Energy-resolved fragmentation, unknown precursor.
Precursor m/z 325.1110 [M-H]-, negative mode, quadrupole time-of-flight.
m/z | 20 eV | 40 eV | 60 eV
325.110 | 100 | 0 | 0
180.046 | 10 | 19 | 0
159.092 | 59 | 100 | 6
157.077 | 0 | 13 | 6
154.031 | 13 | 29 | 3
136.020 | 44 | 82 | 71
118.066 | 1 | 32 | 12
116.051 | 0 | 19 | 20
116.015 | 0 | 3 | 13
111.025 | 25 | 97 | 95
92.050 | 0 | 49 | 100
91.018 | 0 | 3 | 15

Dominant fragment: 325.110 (C17H14FN4O2-) at low energy, 92.050 (C6H6N-) at high energy.
Candidate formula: C17H15FN4O2. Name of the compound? 2-fluoro-4-hydroxy-N-[1-(1-phenyl-1H-1,2,3-triazol-4-yl)ethyl]benzamide. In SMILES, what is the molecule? c1ccc(-n2cc(C(C)NC(=O)c3ccc(O)cc3F)nn2)cc1.
